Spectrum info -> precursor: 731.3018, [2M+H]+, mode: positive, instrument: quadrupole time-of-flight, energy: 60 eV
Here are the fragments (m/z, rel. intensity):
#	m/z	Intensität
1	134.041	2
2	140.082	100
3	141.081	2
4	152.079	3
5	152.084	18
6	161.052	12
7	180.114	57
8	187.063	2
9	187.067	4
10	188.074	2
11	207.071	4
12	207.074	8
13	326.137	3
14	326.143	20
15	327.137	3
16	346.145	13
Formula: C17H18F3N5O
Fragments: 187.067 C11H8FN2+, 140.082 C6H10N3O+
Smiles: N#Cc1ccc(C(F)(F)F)c(NCCCn2nc3n(c2=O)CCCC3)c1
